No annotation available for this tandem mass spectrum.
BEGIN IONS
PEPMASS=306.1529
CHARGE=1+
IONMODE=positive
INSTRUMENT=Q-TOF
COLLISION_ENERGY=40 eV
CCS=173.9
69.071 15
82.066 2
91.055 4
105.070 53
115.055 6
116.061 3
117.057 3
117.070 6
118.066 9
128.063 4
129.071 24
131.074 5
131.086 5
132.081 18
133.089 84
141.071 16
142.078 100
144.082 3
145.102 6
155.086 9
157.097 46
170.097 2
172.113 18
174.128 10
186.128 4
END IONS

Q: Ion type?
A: [M+H]+
Q: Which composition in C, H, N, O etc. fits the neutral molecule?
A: C17H23NO2S
Q: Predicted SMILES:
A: Cc1ccc(C23CC2CN(S(=O)(=O)C2(C)CC2C)C3)cc1
